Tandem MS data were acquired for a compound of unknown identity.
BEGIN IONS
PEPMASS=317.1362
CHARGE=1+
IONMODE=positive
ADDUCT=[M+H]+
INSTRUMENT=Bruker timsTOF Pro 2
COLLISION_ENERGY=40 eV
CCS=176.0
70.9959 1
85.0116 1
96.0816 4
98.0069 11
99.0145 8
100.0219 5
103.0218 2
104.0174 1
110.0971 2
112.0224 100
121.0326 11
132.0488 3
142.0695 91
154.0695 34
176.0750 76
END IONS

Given [M+H]+, one obtains M = 317.1362 - 1.0073 = 316.1289 Da.
Formula: C14H24N2O2S2, +3.2 ppm, RDBE 4 (one of 51 candidates at 10 ppm).
Which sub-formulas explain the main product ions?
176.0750 C7H14NO2S+, loss of C7H11NS
154.0695 C8H12NS+, loss of C6H13NO2S
142.0695 C7H12NS+, loss of C7H13NO2S
112.0224 C5H6NS+, loss of C9H19NO2S
98.0069 C4H4NS+, loss of C10H21NO2S
Substructure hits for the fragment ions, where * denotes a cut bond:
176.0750 *CN1CCC(C)S(=O)(=O)CC1
154.0695 *Cc1cnc(CC(C)C)s1
142.0695 *c1cnc(CC(C)C)s1
112.0224 *Cc1cnc(C*)s1
Hit: 7-methyl-4-{[2-(2-methylpropyl)-1,3-thiazol-5-yl]methyl}-1lambda6,4-thiazepane-1,1-dione, C14H24N2O2S2, CC(C)Cc1ncc(CN2CCC(C)S(=O)(=O)CC2)s1
